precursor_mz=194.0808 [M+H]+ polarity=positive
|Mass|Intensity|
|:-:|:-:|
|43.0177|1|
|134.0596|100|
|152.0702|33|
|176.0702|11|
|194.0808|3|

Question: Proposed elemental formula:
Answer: C10H11NO3
Question: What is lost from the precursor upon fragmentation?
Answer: H2O (water) to 176.0702; C2H2O (ketene) to 152.0702
Question: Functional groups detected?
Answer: carboxylic acid; amide; benzene ring
Question: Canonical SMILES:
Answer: CC(=O)N(C)c1ccccc1C(=O)O
Question: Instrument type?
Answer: Orbitrap ID-X
Question: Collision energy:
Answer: NCE 15
